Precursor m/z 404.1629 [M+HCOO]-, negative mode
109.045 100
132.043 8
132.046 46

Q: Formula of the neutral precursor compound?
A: C19H22FN3O3
Q: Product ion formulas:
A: 109.045 C7H6F-
Q: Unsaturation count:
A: 10
Q: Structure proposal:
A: O=C(Cc1ccccc1F)NCC1CC(c2nc(C3CC3)no2)CC1O
Q: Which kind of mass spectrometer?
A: Bruker timsTOF Pro 2
Q: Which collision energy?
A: 60 eV
Q: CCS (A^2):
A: 202.9
